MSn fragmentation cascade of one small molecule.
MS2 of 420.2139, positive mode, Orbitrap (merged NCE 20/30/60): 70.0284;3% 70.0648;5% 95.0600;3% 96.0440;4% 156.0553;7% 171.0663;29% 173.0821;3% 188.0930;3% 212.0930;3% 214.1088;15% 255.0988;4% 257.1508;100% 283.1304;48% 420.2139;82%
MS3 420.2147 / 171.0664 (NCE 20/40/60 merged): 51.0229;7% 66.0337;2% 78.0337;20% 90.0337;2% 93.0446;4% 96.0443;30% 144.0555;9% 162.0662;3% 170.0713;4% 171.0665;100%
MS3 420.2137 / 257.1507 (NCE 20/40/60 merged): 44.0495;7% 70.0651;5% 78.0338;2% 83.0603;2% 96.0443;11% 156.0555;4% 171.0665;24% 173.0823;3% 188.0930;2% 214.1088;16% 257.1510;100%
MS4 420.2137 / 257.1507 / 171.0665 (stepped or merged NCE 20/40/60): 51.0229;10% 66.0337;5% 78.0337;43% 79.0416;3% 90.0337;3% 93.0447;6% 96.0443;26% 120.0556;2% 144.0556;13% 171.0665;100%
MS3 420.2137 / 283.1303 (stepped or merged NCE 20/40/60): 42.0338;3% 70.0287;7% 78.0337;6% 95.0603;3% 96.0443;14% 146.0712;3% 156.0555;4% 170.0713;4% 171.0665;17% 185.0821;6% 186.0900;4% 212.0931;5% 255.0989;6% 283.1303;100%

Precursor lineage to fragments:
C22H26N7O2+, minus C13H19N3O2 gives C9H7N4+
C22H26N7O2+, minus C9H9NO2 gives C13H17N6+, minus C4H10N2 gives C9H7N4+
C22H26N7O2+, minus C8H11NO gives C14H15N6O+
{"adduct": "[M+H]+", "formula": "C22H25N7O2", "smiles": "COc1ccc(C)cc1NC(=O)N1CCN(c2ccc(Nc3ccccn3)nn2)CC1"}
